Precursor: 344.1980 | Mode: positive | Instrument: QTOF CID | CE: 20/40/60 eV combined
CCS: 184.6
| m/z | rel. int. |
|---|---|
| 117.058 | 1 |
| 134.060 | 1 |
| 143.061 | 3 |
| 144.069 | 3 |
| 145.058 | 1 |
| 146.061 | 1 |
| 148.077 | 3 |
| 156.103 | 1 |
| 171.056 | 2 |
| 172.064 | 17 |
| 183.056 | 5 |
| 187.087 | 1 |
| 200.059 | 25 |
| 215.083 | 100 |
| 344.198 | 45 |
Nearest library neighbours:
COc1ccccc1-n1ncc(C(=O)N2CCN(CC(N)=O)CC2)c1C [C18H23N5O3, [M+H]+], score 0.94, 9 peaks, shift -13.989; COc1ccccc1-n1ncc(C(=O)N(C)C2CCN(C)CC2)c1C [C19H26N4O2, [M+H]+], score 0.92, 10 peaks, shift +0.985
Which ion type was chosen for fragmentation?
[M+H]+
Which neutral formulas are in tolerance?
C19H25N3O3 (+3.3 ppm), C10H30N7O2PS (-3.5 ppm), C17H27F2N3S (+3.9 ppm), C11H30ClN7OS (-4.0 ppm), C11H29N5O5S (+5.2 ppm); 39 CHNOPSFCl formulas within 10 ppm
Top-ranked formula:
C19H25N3O3
MS2 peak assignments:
215.083 C12H11N2O2+, 200.059 C11H8N2O2+, 183.056 C11H7N2O+, 172.064 C10H8N2O+, 143.061 C9H7N2+
Top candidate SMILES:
COc1ccccc1-n1ncc(C(=O)N2CCC(C)C(OC)C2)c1C
